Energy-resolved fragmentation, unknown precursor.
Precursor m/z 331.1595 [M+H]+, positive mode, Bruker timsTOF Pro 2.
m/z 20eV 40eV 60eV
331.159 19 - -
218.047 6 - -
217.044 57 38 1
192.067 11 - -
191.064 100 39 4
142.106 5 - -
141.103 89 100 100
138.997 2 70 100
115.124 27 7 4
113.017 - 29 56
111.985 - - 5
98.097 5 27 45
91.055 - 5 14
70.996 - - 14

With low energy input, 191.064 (C10H11N2S+) is the prominent product ion; with high energy input, 141.103 (C7H13N2O+) is.
Formula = C17H22N4OS
Smiles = CN1CCC(NC(=O)Nc2nc(Cc3ccccc3)cs2)CC1
